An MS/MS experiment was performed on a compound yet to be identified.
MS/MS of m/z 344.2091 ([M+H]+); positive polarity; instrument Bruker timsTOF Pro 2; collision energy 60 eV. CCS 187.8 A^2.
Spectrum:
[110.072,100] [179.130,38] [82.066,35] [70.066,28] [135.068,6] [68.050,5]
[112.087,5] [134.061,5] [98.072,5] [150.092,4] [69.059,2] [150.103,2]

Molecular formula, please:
C18H25N5O2
Which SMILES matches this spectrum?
CCc1nc(CN2CCCC2C(=O)Nc2cc(C)ccc2OC)n[nH]1
